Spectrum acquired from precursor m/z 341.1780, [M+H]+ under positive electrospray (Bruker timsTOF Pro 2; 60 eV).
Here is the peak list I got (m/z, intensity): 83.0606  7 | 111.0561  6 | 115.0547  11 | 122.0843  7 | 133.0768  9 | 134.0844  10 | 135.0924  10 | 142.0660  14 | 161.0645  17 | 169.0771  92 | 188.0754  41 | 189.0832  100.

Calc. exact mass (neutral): 340.1699. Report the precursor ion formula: C19H22FN4O+. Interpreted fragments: 189.0832 C11H10FN2+; 188.0754 C11H9FN2+; 161.0645 C10H8FN+; 134.0844 C8H10N2+; 122.0843 C7H10N2+; 111.0561 C5H7N2O+; 83.0606 C4H7N2+. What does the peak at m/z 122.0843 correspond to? C7H10N2+. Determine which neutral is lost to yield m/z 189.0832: C8H12N2O. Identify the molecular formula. C19H21FN4O. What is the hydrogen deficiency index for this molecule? 11. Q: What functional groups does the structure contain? aniline nitrogen, benzene ring, pyridine, imidazole, aryl fluoride. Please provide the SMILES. n1ccn(C)c1C1OCCC1CNc1cc(C)nc2c(F)cccc12.
